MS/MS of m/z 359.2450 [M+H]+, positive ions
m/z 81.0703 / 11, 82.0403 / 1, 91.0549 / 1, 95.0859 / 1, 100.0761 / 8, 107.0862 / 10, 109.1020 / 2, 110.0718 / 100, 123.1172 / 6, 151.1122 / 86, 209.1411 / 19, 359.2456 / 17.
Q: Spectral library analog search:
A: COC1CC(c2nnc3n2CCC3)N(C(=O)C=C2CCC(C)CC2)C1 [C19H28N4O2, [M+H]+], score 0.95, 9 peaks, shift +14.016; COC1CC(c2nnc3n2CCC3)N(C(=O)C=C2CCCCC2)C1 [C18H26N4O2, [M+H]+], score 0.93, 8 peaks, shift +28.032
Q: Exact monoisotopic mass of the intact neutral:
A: 358.2369
Q: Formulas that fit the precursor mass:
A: C20H30N4O2 (+2.4 ppm), C19H35ClN2O2 (-2.7 ppm), C19H34O6 (+6.1 ppm), C25H30N2 (-8.9 ppm), C16H26N10 (+9.9 ppm); 24 CHNOPSFCl formulas within 10 ppm
Q: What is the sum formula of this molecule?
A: C20H30N4O2
Q: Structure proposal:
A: C1(C)(C)CCC(=CC(=O)N2CC(OC)CC2c2nnc3n2CCC3)CC1
Q: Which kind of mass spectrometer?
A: Bruker timsTOF Pro 2
Q: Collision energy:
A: 40 eV
Q: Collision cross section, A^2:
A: 197.4
